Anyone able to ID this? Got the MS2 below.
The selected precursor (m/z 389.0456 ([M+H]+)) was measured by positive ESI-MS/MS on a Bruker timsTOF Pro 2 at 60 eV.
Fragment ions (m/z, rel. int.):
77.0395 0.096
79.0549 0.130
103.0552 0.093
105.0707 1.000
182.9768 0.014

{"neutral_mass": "388.0381", "precursor_ion": "C19H15Cl2N2O3+", "fragments": "105.0707 C8H9+; 103.0552 C8H7+; 79.0549 C6H7+; 77.0395 C6H5+", "diagnostic_ions": "77.0395 = phenyl", "formula": "C19H14Cl2N2O3", "smiles": "Cc1cccc(COC(=O)c2ccccc2-n2ncc(Cl)c(Cl)c2=O)c1"}
